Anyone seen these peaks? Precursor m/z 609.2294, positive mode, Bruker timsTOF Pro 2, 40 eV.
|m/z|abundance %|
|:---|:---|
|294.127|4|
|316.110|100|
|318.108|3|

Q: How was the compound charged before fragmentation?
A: [2M+Na]+
Q: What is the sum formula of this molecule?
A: C14H19N3O2S
Q: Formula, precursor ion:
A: C28H38N6NaO4S2+
